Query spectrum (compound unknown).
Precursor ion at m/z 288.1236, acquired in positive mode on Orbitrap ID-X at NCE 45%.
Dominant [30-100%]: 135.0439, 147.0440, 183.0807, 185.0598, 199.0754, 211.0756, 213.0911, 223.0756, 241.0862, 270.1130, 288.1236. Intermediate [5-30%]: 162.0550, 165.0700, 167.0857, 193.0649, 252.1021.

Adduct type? [M+H]+
Provide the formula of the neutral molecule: C16H17NO4
How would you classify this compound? Organoheterocyclic compounds > Benzazepines
Give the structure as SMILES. OC1C=C2C3CN(Cc4cc5c(cc43)OCO5)C2CC1O
Compound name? Hippagine
